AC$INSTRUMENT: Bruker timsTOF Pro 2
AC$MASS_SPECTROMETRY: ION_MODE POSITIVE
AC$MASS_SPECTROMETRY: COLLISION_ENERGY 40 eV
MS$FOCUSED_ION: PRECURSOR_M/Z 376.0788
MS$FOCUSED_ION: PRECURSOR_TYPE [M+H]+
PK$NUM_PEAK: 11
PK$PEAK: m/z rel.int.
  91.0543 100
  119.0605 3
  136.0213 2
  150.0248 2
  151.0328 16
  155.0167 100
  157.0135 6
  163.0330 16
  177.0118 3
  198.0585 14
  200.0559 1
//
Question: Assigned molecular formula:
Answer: C17H17N3O3S2
Question: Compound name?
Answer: N-(1,3-benzothiazol-2-yl)-2-(N-methyl-4-methylbenzenesulfonamido)acetamide
Question: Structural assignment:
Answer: Cc1ccc(S(=O)(=O)N(C)CC(=O)Nc2nc3ccccc3s2)cc1
